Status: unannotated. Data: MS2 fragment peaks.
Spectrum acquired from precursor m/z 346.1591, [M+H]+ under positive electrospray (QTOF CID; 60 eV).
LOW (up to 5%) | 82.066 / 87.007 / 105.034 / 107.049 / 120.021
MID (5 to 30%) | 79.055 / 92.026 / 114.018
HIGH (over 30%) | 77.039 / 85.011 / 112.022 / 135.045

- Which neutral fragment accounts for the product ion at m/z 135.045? C10H17N3S
- What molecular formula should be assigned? C18H23N3O2S
- Resolved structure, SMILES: COc1ccccc1C(=O)N(Cc1scnc1C)CC1CCNC1
